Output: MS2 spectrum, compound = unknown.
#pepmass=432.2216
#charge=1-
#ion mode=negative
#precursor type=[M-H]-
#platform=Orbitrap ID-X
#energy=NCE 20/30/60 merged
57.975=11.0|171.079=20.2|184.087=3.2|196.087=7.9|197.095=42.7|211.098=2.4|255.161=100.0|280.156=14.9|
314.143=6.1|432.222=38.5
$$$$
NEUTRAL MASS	433.2300
PRECURSOR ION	C25H30N5S-
FRAGMENTS	255.161 C15H19N4-; 197.095 C12H11N3-; 196.087 C12H10N3-; 171.079 C10H9N3-; 57.975 CNS-
FORMULA	C25H31N5S
RDBE	13
GROUPS	tertiary amine, aniline nitrogen, benzene ring, pyridine, piperazine
NAME	3-[4-METHYL-2-(4-METHYLPIPERAZIN-1-YL)QUINOLIN-6-YL]-1-[2-(3-METHYLPHENYL)ETHYL]THIOUREA
SMILES	Cc1cccc(CCNC(=S)Nc2ccc3nc(N4CCN(C)CC4)cc(C)c3c2)c1
